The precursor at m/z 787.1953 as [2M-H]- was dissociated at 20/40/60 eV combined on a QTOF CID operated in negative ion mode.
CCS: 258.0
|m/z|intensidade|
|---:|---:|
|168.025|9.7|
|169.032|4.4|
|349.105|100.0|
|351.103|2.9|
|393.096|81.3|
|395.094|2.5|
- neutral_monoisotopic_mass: 394.1021
- So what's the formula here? C18H22N2O4S2
- Peak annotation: 169.032 C8H9O2S-
- Give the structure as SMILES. Cc1ccc(S(=O)(=O)N2CCN(Cc3csc(C(=O)O)c3)CC2)cc1C
